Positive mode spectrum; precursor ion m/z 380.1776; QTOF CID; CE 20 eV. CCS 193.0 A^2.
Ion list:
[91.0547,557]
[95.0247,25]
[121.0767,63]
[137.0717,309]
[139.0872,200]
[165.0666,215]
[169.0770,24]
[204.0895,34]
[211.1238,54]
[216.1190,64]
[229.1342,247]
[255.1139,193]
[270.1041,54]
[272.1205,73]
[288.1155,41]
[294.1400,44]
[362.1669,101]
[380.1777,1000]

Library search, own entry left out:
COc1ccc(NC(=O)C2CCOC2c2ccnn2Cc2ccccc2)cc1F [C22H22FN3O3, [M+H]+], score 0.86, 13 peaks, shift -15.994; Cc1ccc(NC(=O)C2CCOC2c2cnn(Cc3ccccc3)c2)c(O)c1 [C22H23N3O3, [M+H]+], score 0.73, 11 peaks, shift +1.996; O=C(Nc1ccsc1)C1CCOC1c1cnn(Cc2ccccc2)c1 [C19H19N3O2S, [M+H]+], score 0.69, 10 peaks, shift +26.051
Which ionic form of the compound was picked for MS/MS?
[M+H]+
Monoisotopic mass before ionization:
379.1696
Possible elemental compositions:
C15H22FN9S (+0.1 ppm), C22H22FN3O2 (+1.9 ppm), C14H29N5O3S2 (-2.3 ppm), C14H26FN5O4S (+3.6 ppm), C18H31Cl2NO3 (+5.9 ppm); 78 CHNOPSFCl formulas within 10 ppm
State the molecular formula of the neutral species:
C22H22FN3O2
Fragment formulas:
362.1669 C22H21FN3O+; 294.1400 C18H17FN3+; 288.1155 C15H15FN3O2+; 272.1205 C15H15FN3O+; 270.1041 C15H13FN3O+; 255.1139 C15H15N2O2+; 165.0666 C8H9N2O2+; 91.0547 C7H7+
Informative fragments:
91.0547 = benzyl/tropylium
Compound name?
(2S,3S)-2-(1-benzyl-1H-pyrazol-5-yl)-N-(4-fluoro-2-methylphenyl)oxolane-3-carboxamide
Identify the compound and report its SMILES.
Fc1ccc(NC(=O)C2CCOC2c2ccnn2Cc2ccccc2)c(C)c1
